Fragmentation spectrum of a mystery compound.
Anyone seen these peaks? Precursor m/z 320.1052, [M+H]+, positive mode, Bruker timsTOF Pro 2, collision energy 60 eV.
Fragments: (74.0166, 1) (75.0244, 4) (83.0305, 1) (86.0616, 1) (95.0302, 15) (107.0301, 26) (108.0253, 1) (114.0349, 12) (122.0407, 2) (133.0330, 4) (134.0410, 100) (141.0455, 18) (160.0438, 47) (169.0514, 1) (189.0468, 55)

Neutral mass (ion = [M+H]+): 320.1052 - 1.0073 = 319.0979 Da.
Elemental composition C15H14FN3O4 (+3.4 ppm, RDBE 10), picked from 61 formulas within 10 ppm.
Candidate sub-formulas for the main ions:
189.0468 C10H6FN2O+, loss of C5H9NO3
160.0438 C9H5FN2+, loss of C6H10NO4
95.0302 C6H4F+, loss of C9H11N3O4
Which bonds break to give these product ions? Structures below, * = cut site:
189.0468 *C(=O)c1ccn(-c2ccc(F)cc2)n1
160.0438 *c1ccn(-c2ccc(F)cc2)n1
95.0302 *c1ccc(F)cc1
The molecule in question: 4-[1-(4-fluorophenyl)-1H-pyrazole-3-carbonyl]morpholine-3-carboxylic acid (C15H14FN3O4), SMILES O=C(O)C1COCCN1C(=O)c1ccn(-c2ccc(F)cc2)n1.
